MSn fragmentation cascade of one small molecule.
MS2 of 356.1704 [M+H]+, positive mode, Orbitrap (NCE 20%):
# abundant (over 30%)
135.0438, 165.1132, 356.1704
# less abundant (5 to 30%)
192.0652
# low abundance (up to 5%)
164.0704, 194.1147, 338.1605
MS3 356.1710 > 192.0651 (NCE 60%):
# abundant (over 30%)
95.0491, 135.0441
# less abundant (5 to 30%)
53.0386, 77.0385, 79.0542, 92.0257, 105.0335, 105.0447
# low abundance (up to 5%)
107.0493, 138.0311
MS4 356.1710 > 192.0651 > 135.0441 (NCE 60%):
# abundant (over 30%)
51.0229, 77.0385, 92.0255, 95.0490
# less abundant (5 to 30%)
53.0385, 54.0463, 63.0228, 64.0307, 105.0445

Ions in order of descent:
C18H22N5O3+ -(C8H12N4)-> C10H10NO3+ -(C2H3NO)-> C8H7O2+
Formula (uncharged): C18H21N5O3. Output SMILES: COc1ccccc1C(=O)NCC(=O)N1CCn2c(nnc2C2CC2)C1.
